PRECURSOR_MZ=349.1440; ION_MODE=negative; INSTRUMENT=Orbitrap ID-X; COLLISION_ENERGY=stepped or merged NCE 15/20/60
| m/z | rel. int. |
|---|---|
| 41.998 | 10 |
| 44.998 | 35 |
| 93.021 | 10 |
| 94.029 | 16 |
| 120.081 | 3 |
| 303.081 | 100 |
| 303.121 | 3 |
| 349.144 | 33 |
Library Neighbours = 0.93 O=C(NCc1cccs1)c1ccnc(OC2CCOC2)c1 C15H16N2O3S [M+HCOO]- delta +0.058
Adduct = [M+Cl]-
Formula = C17H22N4O2
Smiles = Cc1ccc(NC(=O)Nc2cnn(C3CCOCC3)c2)cc1C
